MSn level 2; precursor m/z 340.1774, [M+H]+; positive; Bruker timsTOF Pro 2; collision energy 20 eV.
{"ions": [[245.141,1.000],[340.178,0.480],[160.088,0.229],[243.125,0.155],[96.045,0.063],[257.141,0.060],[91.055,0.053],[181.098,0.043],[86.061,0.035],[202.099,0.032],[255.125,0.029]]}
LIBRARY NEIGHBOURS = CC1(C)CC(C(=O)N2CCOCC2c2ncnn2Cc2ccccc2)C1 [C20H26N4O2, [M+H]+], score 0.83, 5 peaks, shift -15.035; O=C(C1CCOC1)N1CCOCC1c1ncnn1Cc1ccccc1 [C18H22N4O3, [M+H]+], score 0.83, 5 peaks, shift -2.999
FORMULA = C18H21N5O2
FRAGMENTS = 257.141 C14H17N4O+, 245.141 C13H17N4O+, 243.125 C13H15N4O+, 181.098 C9H13N2O2+, 160.088 C9H10N3+, 96.045 C5H6NO+, 91.055 C7H7+, 86.061 C4H8NO+
DIAGNOSTIC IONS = 91.055 = benzyl/tropylium
SMILES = Cc1oncc1CN1CCOCC1c1ncn(Cc2ccccc2)n1
NAME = 3-(1-benzyl-1H-1,2,4-triazol-3-yl)-4-[(5-methyl-1,2-oxazol-4-yl)methyl]morpholine
